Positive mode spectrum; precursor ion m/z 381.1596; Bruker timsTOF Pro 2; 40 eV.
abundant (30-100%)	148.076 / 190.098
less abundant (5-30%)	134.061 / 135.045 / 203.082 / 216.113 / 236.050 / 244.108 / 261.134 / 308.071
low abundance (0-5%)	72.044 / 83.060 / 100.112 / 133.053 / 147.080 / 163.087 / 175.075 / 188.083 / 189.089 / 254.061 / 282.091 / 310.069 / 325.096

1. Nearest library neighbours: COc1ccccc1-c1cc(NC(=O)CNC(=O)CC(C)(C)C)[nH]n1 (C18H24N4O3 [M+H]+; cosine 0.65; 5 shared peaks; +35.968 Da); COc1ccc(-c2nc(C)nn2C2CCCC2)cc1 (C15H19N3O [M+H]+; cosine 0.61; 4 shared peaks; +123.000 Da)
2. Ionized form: [M+H]+
3. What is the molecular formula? C17H24N4O4S
4. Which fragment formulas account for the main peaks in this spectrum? 325.096 C13H17N4O4S+, 308.071 C13H14N3O4S+, 236.050 C10H10N3O2S+, 190.098 C10H12N3O+, 100.112 C6H14N+
5. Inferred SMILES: COc1ccc(-c2nnc(S(=O)(=O)C(C)C(=O)NC(C)(C)C)n2C)cc1
